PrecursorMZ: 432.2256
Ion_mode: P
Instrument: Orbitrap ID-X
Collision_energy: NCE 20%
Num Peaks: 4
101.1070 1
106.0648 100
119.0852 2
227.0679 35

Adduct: [M+H]+
Suggest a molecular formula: C22H25N9O
Annotation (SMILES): CN1CCN(Cc2ccc(NC(=O)c3[nH]ncc3Nc3ncnc4[nH]ccc34)cc2)CC1
